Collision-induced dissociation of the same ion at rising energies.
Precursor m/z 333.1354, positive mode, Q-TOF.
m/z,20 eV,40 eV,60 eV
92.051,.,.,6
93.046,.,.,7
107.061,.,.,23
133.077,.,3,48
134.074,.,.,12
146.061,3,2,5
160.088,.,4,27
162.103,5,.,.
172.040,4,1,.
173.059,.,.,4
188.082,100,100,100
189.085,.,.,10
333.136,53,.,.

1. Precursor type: [M+H]+
2. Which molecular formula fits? C19H16N4O2
3. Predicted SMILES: Cc1cc(C)n2nc(C)c(C(=O)Oc3ccc4ccncc4c3)c2n1
